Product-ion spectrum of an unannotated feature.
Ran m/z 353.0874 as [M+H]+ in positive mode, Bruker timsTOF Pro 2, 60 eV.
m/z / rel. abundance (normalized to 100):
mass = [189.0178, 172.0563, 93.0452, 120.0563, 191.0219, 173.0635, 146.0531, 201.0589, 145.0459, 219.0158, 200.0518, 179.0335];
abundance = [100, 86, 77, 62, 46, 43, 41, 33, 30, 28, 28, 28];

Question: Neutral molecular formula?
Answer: C18H13FN4OS
Question: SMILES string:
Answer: Cc1ccnc(-c2nc3sc(C)c(-c4ccc(F)cc4)c3c(=O)[nH]2)n1
Question: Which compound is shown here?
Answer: 5-(4-fluorophenyl)-6-methyl-2-(4-methylpyrimidin-2-yl)-3H,4H-thieno[2,3-d]pyrimidin-4-one
